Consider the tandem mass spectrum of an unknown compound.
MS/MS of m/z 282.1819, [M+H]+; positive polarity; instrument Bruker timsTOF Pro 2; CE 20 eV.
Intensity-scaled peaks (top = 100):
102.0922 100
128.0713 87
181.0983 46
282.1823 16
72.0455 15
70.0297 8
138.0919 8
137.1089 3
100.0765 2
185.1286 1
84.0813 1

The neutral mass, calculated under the [M+H]+ assumption, is 282.1819 - 1.0073 = 281.1746 Da.
11 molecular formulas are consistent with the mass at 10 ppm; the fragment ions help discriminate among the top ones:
C14H23N3O3 +2.4 ppm, 100%
C12H28NO4P -3.5 ppm, 62%
C13H28ClNO3 -4.1 ppm, 53%
C9H24ClN7O +5.5 ppm, 60%
C8H24N7O2P +6.1 ppm, 96%
The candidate C14H23N3O3 wins on explained fragment intensity; error +2.4 ppm, RDBE 5.
Interpreting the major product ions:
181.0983 C9H13N2O2+, loss of C5H11NO
138.0919 C8H12NO+, loss of C6H12N2O2
137.1089 C8H13N2+, loss of C6H11NO3
128.0713 C6H10NO2+, loss of C8H14N2O
102.0922 C5H12NO+, loss of C9H12N2O2
72.0455 C3H6NO+, loss of C11H18N2O2
70.0297 C3H4NO+, loss of C11H20N2O2
This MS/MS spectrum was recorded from c1(C)noc(C)c1C(C)CNC(=O)N1CCOCC1C, which has the formula C14H23N3O3.
